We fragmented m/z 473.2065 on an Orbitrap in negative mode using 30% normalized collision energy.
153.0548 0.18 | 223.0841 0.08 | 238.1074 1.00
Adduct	[M-H]-
Neutral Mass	474.2155
Formula	C28H30N2O5
Fragments	238.1074 C12H16NO4-, 223.0841 C11H13NO4-, 153.0548 C8H9O3-
Smiles	C(C)N(C(=O)c1cc(OC)c(OC)c(OC)c1)C(c1ccc(OC)cc1)c1c[nH]c2ccccc12
